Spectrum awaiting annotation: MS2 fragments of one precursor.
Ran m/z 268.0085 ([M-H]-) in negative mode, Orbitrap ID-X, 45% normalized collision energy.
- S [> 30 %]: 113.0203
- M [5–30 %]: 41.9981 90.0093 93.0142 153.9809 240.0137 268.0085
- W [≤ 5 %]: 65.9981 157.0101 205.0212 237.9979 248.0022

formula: C11H6ClF2N3O
smiles: O=C(Nc1cnc(Cl)nc1)c1ccc(F)c(F)c1
